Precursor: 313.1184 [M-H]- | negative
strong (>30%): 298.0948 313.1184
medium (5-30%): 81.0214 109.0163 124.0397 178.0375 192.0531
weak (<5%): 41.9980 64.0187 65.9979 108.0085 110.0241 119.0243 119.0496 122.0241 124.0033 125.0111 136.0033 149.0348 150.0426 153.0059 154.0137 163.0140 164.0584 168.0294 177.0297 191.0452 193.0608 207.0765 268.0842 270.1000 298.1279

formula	C17H18N2O4
smiles	COc1c[nH]c(C(=O)N2CCOC(c3ccccc3)C2)cc1=O
instrument	Orbitrap ID-X
collision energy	merged NCE 20/45/60
